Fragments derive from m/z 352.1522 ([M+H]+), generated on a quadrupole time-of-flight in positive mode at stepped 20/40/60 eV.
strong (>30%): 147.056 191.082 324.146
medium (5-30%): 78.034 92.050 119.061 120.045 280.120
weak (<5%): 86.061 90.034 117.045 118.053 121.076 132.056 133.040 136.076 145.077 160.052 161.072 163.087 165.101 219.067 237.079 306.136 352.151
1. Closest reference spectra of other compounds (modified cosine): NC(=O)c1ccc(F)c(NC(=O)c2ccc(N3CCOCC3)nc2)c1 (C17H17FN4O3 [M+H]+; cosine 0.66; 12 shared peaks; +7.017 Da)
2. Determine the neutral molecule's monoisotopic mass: 351.1444
3. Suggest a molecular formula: C17H17N7O2
4. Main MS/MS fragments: 191.082 C10H11N2O2+; 147.056 C8H7N2O+; 120.045 C7H6NO+; 119.061 C7H7N2+; 78.034 C5H4N+
5. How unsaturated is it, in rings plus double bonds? 13
6. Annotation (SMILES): O=C(Nc1cccc(-n2cnnn2)c1)c1ccc(N2CCOCC2)nc1
